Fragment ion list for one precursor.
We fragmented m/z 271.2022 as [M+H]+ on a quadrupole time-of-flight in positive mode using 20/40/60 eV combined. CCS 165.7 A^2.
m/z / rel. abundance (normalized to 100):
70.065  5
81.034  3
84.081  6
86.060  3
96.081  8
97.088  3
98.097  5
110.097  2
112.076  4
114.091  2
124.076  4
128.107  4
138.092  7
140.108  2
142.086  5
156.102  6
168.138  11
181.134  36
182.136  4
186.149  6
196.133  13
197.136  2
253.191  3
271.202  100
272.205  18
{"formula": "C14H26N2O3", "smiles": "CC(C)(O)C(O)CN1CCCC(C(=O)NC2CC2)C1"}
